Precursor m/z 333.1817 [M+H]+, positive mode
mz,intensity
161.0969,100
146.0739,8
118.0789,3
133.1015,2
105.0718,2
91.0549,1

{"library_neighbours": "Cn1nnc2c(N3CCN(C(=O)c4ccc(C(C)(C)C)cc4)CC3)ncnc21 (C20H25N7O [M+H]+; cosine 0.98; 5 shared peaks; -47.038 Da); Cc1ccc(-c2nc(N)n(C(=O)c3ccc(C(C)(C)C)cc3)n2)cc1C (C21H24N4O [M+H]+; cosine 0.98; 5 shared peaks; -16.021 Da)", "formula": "C18H24N2O4", "fragments": "161.0969 C11H13O+, 146.0739 C10H10O+, 118.0789 C9H10+", "smiles": "CC1CC(NC(=O)CNC(=O)c2ccc(C(C)(C)C)cc2)C(=O)O1", "name": "2-[(4-tert-butylphenyl)formamido]-N-(5-methyl-2-oxooxolan-3-yl)acetamide", "instrument": "Bruker timsTOF Pro 2", "collision_energy": "40 eV", "ccs": "191.1"}
